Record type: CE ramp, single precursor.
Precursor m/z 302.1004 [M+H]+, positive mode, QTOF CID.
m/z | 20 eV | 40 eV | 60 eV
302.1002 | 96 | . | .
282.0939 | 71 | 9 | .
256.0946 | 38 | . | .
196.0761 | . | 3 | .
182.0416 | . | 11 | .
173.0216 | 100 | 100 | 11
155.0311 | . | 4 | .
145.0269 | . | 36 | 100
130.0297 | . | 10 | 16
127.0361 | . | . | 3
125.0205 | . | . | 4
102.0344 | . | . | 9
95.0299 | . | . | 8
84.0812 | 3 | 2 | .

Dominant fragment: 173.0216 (C8H4F3O+) at low energy, 145.0269 (C7H4F3+) at high energy.
1. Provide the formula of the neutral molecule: C14H14F3NO3
2. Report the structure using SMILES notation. CC1(C(=O)O)CCN(C(=O)c2ccccc2C(F)(F)F)C1
